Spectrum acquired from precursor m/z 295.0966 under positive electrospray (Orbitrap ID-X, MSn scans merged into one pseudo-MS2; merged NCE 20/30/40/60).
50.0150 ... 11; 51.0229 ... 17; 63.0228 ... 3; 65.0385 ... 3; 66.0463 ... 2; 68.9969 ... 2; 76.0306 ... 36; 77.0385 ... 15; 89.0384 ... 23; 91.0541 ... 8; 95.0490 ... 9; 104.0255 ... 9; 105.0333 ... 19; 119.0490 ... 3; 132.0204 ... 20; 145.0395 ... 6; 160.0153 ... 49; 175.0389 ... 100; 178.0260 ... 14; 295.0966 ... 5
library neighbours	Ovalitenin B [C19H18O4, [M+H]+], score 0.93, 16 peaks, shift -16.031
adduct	[M+H]+
formula	C18H14O4
fragments	175.0389 C10H7O3+, 160.0153 C9H4O3+, 132.0204 C8H4O2+, 105.0333 C7H5O+, 104.0255 C7H4O+, 89.0384 C7H5+, 77.0385 C6H5+, 76.0306 C6H4+
smiles	COc1c(C(=O)CC(=O)c2ccccc2)ccc2occc12
name	Pongamol
reported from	Pongamia pinnata, Tephrosia purpurea, Tephrosia falciformis, Millettia sanagana and others
